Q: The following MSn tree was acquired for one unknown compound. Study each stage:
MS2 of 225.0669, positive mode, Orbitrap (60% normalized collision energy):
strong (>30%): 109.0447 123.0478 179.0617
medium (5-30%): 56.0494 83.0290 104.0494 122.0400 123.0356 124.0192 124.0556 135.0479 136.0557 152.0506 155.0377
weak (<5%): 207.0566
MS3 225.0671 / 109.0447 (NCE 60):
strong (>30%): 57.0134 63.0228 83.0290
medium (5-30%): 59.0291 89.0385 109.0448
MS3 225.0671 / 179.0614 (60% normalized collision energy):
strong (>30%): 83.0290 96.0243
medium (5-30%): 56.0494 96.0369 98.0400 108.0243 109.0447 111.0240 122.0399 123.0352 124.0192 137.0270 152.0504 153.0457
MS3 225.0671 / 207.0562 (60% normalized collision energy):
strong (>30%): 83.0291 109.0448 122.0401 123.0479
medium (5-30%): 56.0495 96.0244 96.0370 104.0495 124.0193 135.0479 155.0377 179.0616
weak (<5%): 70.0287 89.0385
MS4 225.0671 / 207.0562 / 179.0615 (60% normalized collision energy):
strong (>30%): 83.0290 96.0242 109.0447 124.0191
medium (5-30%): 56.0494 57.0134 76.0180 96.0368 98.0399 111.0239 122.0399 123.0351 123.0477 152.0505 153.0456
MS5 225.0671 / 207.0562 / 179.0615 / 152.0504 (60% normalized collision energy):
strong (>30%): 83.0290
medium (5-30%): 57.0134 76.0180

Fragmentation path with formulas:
C10H10FN2O3+, minus CH2O2 gives C9H8FN2O+
C10H10FN2O3+, minus H2O gives C10H8FN2O2+, minus CO gives C9H8FN2O+, minus CHN gives C8H7FNO+
Determine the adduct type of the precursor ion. [M+H]+
Best-fit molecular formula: C10H9FN2O3
Annotation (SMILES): C1(=O)NCCN1c1ccc(F)c(C(=O)O)c1
